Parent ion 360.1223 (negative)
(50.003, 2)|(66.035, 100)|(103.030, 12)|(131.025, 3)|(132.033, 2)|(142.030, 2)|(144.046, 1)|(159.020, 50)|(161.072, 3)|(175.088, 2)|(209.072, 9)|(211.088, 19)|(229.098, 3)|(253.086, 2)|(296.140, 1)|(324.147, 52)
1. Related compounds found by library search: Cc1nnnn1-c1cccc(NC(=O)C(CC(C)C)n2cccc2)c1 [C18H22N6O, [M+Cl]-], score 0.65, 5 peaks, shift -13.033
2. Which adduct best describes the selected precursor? [M+Cl]-
3. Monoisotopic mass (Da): 325.1539
4. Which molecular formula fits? C17H19N5O2
5. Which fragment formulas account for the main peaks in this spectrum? 324.147 C17H18N5O2-; 66.035 C4H4N-
6. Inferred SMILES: c12ccc(NC(=O)CCn3cccc3)cc1c(=O)n(C(C)C)nn2
7. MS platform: Orbitrap ID-X, MSn scans merged into one pseudo-MS2
8. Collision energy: NCE 15/20/40/60 merged
